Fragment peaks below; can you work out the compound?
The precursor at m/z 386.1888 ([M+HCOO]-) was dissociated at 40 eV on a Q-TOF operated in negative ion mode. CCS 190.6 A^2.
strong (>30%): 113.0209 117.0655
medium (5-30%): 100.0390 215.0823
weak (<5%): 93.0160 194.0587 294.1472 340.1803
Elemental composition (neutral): C17H25F2N3O2
In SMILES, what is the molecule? CC(C)N1CCC(NC(=O)NCCCO)C1c1ccc(F)c(F)c1
Substance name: 1-[2-(3,4-difluorophenyl)-1-(propan-2-yl)pyrrolidin-3-yl]-3-(3-hydroxypropyl)urea
